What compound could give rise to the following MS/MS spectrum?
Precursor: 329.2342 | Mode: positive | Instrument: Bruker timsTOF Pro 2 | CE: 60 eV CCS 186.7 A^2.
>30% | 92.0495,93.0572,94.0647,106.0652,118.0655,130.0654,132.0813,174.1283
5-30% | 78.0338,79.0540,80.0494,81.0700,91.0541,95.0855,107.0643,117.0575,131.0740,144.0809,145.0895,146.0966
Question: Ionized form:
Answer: [M+H]+
Question: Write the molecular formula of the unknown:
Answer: C19H28N4O
Question: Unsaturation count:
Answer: 8
Question: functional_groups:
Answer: secondary amine; pyridine
Question: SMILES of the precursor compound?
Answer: CCCc1noc(C(C)NC(c2cccnc2)C2CCCCC2)n1
